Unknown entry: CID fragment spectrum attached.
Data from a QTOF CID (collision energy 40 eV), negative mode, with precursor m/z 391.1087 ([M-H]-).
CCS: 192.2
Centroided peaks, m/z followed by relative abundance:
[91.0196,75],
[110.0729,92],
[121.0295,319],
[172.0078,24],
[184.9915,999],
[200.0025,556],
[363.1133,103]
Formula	C17H20N4O5S
Groups	lactam; sulfonamide; benzene ring; pyrazole
Smiles	Cc1cc(N2CCCC(NS(=O)(=O)c3ccc4c(c3)OCO4)C2=O)n(C)n1
